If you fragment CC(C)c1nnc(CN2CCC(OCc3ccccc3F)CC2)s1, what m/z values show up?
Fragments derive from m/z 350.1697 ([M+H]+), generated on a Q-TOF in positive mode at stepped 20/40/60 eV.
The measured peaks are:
83.0300:3 98.0975:14[C6H12N+] 109.0459:82[C7H6F+] 112.0765:3[C6H10NO+] 222.1296:100[C13H17FNO+] 350.1705:16[C18H25FN3OS+]
CCS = 190.3
